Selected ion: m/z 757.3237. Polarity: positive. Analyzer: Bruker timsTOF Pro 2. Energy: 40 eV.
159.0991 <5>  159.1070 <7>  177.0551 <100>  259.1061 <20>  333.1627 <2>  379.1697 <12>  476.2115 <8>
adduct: [2M+H]+
formula: C22H22N2O4
fragments: 259.1061 C14H15N2O3+, 177.0551 C10H9O3+
smiles: c1cc2c(cc1C(NC(=O)Cc1c[nH]c3c(CC)cccc13)C(=O)O)CCO2
